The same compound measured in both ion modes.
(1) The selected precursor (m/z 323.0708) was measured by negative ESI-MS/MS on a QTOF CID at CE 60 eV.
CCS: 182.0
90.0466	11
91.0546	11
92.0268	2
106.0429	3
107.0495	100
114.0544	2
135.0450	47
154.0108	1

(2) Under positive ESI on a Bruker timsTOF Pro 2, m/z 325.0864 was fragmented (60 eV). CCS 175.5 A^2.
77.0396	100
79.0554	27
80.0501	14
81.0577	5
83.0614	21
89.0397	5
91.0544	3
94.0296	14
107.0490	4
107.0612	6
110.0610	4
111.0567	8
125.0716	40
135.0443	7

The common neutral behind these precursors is 324.0781 from 323.0708 as [M-H]-, 324.0791 from 325.0864 as [M+H]+.
formula	C14H16N2O5S
fragments	from the [M-H]- precursor, 135.0450 C8H7O2-; 107.0495 C7H7O-; 91.0546 C7H7-; 90.0466 C7H6-
smiles	CCc1noc(C)c1NS(=O)(=O)c1ccc(C(=O)O)c(C)c1
name	4-[(3-ethyl-5-methyl-1,2-oxazol-4-yl)sulfamoyl]-2-methylbenzoic acid
